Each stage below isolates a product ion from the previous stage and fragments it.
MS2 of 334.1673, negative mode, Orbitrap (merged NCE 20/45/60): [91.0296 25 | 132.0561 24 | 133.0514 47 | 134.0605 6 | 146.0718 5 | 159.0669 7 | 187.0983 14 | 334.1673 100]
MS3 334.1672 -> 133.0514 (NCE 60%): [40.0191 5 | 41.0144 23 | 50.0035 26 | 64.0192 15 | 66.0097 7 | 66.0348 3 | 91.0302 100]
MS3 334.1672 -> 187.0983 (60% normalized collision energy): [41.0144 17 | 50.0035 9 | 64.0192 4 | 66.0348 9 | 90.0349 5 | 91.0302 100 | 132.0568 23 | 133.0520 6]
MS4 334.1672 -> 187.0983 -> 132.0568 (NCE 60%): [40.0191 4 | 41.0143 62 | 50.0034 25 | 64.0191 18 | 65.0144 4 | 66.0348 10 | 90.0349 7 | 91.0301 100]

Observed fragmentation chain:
C19H20N5O- -(C13H15NO)-> C6H5N4-
C19H20N5O- -(C9H9NO)-> C10H11N4- -(C3H5N)-> C7H6N3-
ADDUCT	[M-H]-
FORMULA	C19H21N5O
SMILES	Cc1ccc(C(=O)N2CCC(Nc3ncnn4cccc34)CC2)cc1
